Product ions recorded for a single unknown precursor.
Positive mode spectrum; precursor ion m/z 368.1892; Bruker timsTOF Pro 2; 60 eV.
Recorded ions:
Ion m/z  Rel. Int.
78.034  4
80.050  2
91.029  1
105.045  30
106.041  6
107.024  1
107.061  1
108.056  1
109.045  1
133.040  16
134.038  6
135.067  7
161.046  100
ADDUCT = [M+H]+
FORMULA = C20H22FN5O
NAME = 1-[1-(propan-2-yl)-1H-pyrazolo[3,4-b]pyridin-5-yl]-3-[(1r,3r)-3-(4-fluorophenyl)cyclobutyl]urea
SMILES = CC(C)n1ncc2cc(NC(=O)NC3CC(c4ccc(F)cc4)C3)cnc21
